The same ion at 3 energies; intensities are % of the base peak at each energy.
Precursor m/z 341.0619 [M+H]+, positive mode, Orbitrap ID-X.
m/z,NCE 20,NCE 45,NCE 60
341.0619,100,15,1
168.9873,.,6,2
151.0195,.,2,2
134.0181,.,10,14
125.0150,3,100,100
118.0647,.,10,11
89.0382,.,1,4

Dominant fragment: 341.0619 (C17H14ClN4S+) at low energy, 125.0150 (C7H6Cl+) at high energy.
FRAGMENTS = 125.0150 C7H6Cl+
FORMULA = C17H13ClN4S
SMILES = C(c1cccc(Cl)c1)c1nn2c(-c3ccc(C)cc3)nnc2s1
NAME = 6-(3-chlorobenzyl)-3-(4-methylphenyl)[1,2,4]triazolo[3,4-b][1,3,4]thiadiazole
